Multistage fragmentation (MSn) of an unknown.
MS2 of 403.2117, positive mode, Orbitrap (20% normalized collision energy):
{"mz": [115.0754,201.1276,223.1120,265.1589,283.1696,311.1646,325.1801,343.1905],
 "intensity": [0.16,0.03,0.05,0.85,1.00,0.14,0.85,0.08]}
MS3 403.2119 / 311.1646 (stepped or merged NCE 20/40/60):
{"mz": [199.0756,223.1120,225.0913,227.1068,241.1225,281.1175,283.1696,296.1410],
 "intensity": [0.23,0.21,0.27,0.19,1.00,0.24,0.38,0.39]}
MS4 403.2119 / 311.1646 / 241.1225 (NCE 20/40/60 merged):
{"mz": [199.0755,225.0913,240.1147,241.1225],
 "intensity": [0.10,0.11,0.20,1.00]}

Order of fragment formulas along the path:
C23H31O6+, minus C3H8O3 gives C20H23O3+, minus C4H6O gives C16H17O2+
ADDUCT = [M+H-H2O]+
FORMULA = C23H32O7
SMILES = COC(=O)C1(C)CCC(O)C2(C)c3c(O)cc(C(C)C)cc3C(O)C(OC(C)=O)C12
